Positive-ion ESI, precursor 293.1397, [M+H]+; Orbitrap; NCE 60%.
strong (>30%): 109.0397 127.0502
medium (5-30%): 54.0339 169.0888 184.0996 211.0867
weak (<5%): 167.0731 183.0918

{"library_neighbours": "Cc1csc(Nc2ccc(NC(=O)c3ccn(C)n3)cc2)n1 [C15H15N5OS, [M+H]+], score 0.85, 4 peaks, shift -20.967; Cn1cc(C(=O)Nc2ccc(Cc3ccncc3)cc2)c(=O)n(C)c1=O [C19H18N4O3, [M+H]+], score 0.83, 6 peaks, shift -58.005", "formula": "C17H16N4O", "smiles": "Cn1ccc(C(=O)Nc2ccc(Cc3ccncc3)cc2)n1"}
